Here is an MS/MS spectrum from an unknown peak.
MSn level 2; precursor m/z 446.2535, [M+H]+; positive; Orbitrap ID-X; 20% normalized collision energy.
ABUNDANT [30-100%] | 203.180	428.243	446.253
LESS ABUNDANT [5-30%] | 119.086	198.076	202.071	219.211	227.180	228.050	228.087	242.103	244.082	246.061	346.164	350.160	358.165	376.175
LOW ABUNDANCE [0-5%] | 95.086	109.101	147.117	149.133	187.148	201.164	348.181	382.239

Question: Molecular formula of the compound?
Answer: C25H35NO6
Question: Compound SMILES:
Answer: C1(C(O)=C2C(=O)NC(CC(C)(O)C(=O)O)C2=O)C(C(C)=CC)C=CC2CC(C)CC(C)C21
